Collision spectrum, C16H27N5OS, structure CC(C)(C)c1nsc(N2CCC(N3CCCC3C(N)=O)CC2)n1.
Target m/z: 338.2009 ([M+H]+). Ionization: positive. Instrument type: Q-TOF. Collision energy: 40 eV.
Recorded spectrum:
MINOR [below 5%]:
82.0650 [C5H8N+] / 172.0716 / 293.1798 [C15H25N4S+] / 338.2001 [C16H28N5OS+] / 196.0904 [C9H14N3S+] / 87.0014 [C2H3N2S+] / 256.0304 / 108.0687 [C6H8N2+] / 84.0809 [C5H10N+]
INTERMEDIATE [5-30%]:
141.0488 [C6H9N2S+] / 114.0376 / 70.0651 [C4H8N+] / 127.0868 [C6H11N2O+] / 226.1198 / 109.0764 [C6H9N2+] / 116.0532
DOMINANT [above 30% of base peak]:
224.1224 [C11H18N3S+] / 110.0969 [C7H12N+] / 170.0754 [C7H12N3S+]
CCS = 175.1
